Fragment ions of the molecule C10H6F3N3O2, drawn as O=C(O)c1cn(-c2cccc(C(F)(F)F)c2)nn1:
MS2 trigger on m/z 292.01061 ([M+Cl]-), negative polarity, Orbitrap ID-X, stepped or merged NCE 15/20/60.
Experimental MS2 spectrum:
m/e | int | label
184.03726 | 100.0 | 
212.04321 | 23.5 | C9H5F3N3-
144.02576 | 17.9 | 
124.01943 | 10.6 | 
164.03220 | 2.4 | 
